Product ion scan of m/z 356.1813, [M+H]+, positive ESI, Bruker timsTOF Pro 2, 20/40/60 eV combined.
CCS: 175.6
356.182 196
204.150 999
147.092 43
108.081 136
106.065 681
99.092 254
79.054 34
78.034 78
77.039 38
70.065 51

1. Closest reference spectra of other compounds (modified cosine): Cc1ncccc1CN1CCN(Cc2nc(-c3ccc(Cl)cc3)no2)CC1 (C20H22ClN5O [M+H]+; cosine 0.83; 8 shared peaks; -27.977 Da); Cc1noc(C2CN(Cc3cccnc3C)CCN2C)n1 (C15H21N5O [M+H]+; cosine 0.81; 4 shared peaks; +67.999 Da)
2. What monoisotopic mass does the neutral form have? 355.1732
3. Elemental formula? C15H20F3N7
4. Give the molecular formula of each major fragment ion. 204.150 C12H18N3+; 147.092 C9H11N2+; 108.081 C7H10N+; 106.065 C7H8N+; 99.092 C5H11N2+; 78.034 C5H4N+; 77.039 C6H5+; 70.065 C4H8N+
5. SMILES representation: CC(c1cccnc1)N1CCN(Cc2nnnn2CC(F)(F)F)CC1
